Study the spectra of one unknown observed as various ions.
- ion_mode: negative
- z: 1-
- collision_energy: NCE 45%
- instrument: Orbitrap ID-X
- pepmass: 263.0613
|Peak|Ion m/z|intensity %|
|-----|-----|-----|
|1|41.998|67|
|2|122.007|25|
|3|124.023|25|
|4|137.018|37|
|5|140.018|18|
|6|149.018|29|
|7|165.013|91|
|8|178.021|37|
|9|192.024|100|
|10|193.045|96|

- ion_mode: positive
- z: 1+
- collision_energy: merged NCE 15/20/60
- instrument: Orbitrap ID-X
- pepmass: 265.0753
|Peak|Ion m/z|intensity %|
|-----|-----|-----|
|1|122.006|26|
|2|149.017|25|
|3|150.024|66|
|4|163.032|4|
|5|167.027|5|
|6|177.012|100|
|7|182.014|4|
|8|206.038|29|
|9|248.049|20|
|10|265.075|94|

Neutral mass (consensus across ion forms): 264.0686 from 263.0613 as [M-H]-; 264.0680 from 265.0753 as [M+H]+
Formula	C11H12N4O2S
Fragments	from the [M+H]+ precursor, 248.049 C11H10N3O2S+, 206.038 C9H8N3OS+, 177.012 C8H5N2OS+, 150.024 C7H6N2S+, 149.017 C7H5N2S+
Smiles	NC(=O)CCNC(=O)c1ccc2nc(N)sc2c1
